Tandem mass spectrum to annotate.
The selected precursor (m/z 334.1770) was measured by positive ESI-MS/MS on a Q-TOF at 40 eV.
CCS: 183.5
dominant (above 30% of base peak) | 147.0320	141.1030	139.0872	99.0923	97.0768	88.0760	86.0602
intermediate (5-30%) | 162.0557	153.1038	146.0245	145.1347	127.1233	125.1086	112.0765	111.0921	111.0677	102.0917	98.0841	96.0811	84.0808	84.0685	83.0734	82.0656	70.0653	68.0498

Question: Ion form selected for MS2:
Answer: [M+H]+
Question: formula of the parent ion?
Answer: C17H24N3O4+
Question: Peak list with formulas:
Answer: 141.1030 C7H13N2O+; 99.0923 C5H11N2+; 97.0768 C5H9N2+
Question: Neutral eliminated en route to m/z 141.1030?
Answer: C10H11NO3
Question: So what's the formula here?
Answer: C17H23N3O4
Question: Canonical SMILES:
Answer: COc1cc(C#N)ccc1OCC(=O)N1CCN(CC(C)O)CC1
